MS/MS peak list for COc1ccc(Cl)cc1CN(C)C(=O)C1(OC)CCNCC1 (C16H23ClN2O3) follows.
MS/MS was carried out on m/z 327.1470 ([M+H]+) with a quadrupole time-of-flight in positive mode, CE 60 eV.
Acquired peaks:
> 125.0162 100 C7H6Cl+
> 89.0398 18 C7H5+
> 155.0270 13 C8H8ClO+
> 99.0006 9 C5H4Cl+
> 85.0662 5 C5H9O+
> 91.0547 5 C7H7+
> 127.0321 4 C7H8Cl+
> 110.0611 3 C6H8NO+
